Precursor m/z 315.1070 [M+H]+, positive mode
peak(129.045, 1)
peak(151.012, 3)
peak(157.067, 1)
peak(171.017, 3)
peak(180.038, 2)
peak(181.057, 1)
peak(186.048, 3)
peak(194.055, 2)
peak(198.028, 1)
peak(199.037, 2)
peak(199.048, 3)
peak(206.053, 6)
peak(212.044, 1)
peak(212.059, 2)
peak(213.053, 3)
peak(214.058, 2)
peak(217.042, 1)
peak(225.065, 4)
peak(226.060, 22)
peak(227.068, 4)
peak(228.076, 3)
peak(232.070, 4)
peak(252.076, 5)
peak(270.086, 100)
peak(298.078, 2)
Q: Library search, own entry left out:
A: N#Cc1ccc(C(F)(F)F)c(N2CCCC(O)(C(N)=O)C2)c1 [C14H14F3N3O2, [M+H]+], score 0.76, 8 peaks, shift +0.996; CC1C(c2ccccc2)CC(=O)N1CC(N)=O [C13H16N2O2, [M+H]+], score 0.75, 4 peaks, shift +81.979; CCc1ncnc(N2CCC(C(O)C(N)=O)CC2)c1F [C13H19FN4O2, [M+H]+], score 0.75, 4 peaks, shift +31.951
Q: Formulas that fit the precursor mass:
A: C13H13F3N4O2 (+2.1 ppm), C13H21F3OS2 (+3.6 ppm), C9H20Cl2N6O2 (-8.8 ppm); 54 CHNOPSFCl formulas within 10 ppm
Q: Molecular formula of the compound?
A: C13H13F3N4O2
Q: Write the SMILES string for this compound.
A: CC1OCCN(c2nc(C(F)(F)F)ccc2C#N)C1C(N)=O
Q: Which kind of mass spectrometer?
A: Bruker timsTOF Pro 2
Q: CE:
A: stepped 20/40/60 eV
Q: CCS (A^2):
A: 161.7
